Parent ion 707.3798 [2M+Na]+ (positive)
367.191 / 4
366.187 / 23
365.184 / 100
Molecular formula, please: C20H26N2O3
Fragment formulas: 365.184 C20H26N2NaO3+
Instrument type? Bruker timsTOF Pro 2
Collision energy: 40 eV
CCS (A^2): 264.9
